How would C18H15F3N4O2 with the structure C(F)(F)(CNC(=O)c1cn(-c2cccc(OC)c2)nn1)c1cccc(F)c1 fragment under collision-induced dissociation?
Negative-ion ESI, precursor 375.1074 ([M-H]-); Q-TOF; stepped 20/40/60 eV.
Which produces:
131.0365 80
146.0617 100
154.0469 27 C8H6F2N-
174.0674 18 C9H8N3O-
178.0466 17
188.0628 9
327.0971 16
347.1005 11
Ion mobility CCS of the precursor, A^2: 182.4
